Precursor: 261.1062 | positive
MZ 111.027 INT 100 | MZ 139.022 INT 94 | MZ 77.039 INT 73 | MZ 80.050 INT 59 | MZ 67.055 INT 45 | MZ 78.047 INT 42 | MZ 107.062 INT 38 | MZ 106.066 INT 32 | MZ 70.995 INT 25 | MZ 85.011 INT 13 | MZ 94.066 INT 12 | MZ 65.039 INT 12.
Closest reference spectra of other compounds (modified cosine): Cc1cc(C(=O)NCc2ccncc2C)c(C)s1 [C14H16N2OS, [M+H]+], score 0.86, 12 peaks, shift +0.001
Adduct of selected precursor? [M+H]+
Formulas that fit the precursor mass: C6H18ClFN6S (+1.2 ppm), C14H16N2OS (+2.3 ppm), C12H18FO3P (+4.5 ppm), C19H13F (-4.6 ppm), C7H13FN8S (+8.2 ppm); 24 CHNOPSFCl formulas within 10 ppm
Molecular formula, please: C14H16N2OS
Major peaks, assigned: 139.022 C7H7OS+, 111.027 C6H7S+, 107.062 C6H7N2+, 80.050 C5H6N+, 77.039 C6H5+
What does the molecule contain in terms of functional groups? amide, pyridine, thiophene
Elucidated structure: Cc1cc(C(=O)NC(C)c2ccncc2)c(C)s1
Instrument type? Bruker timsTOF Pro 2
Energy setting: 60 eV
CCS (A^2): 167.9
